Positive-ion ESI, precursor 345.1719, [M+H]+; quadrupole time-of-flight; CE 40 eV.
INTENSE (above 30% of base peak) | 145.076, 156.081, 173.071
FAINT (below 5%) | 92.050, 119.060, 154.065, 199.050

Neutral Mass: 344.1637
Precursor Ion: C21H21N4O+
Fragments: 173.071 C10H9N2O+, 156.081 C11H10N+, 145.076 C9H9N2+
Formula: C21H20N4O
Rdbe: 14
Groups: amide, benzene ring, pyridine, imidazole
Smiles: Cc1cccn2cc(CC(=O)NCCc3cccc4cccnc34)nc12
